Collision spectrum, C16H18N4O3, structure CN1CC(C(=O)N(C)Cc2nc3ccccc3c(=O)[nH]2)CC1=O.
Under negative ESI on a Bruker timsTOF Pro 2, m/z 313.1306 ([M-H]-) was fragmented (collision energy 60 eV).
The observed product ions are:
MID	116.038 [C7H4N2-]; 144.032 [C8H4N2O-]; 157.041 [C9H5N2O-]; 172.052 [C9H6N3O-]; 186.067 [C10H8N3O-]
HIGH	145.040 [C8H5N2O-]; 158.048 [C9H6N2O-]; 188.082 [C10H10N3O-]
CCS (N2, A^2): 176.1
